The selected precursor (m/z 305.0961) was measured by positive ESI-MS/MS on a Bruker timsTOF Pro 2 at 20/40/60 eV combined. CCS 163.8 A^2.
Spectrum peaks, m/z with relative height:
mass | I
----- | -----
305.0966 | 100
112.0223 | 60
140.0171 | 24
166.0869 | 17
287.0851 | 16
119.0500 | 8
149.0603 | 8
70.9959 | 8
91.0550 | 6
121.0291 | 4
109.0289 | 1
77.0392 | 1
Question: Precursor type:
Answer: [M+H]+
Question: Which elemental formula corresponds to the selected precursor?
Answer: C15H17N2O3S+
Question: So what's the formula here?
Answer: C15H16N2O3S
Question: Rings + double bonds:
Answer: 9
Question: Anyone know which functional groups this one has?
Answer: amide, benzene ring, thiazole
Question: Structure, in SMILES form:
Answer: Cc1nc(CC(=O)NCC2COc3ccccc3O2)cs1
